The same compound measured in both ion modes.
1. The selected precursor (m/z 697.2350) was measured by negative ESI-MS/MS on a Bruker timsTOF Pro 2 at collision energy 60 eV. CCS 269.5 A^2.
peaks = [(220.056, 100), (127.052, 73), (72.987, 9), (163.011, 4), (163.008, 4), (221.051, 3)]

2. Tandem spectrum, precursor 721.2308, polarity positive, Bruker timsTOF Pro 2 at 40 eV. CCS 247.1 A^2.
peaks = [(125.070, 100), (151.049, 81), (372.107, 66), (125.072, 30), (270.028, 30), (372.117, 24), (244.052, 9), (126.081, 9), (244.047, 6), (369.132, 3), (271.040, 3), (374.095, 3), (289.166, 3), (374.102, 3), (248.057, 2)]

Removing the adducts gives 349.1211 from 697.2350 as [2M-H]-, 349.1208 from 721.2308 as [2M+Na]+.
1. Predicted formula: C15H19N5O3S
2. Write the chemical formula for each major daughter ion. from the [2M-H]- precursor, 221.051 C9H9N4OS-, 220.056 C10H10N3OS-, 127.052 C5H7N2O2-
3. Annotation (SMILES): CCNC(=O)CNC(=O)Nc1nnc(Cc2cccc(OC)c2)s1
